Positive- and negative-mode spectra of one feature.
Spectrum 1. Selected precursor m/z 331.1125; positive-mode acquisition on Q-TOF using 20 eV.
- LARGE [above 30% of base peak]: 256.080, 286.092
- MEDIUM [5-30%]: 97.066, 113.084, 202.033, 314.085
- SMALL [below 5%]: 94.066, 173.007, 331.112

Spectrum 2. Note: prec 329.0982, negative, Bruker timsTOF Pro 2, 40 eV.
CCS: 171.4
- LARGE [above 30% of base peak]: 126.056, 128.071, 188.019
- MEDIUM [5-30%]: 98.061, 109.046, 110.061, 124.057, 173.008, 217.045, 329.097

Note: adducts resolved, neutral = 330.1052 from 331.1125 as [M+H]+; 330.1055 from 329.0982 as [M-H]-.
{"formula": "C14H19FN2O4S", "fragments": "from the [M+H]+ precursor, 314.085 C14H17FNO4S+; 286.092 C13H17FNO3S+; 256.080 C12H15FNO2S+; 202.033 C8H9FNO2S+; 97.066 C6H9O+", "smiles": "Cc1ccc(F)cc1S(=O)(=O)NCC1(C(N)=O)CCOCC1", "name": "4-[(5-fluoro-2-methylbenzenesulfonamido)methyl]oxane-4-carboxamide"}
